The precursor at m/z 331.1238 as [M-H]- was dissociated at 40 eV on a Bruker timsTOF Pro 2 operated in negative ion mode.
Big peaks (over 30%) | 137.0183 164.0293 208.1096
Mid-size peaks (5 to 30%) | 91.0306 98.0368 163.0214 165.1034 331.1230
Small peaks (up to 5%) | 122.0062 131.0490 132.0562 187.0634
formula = C16H20N4O2S
precursor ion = C16H19N4O2S-
fragments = 165.1034 C9H13N2O-, 164.0293 C7H6N3S-
rdbe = 9
smiles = O=C(CN1CCCCCCC1=O)Nc1nc(-c2ccc[nH]2)cs1
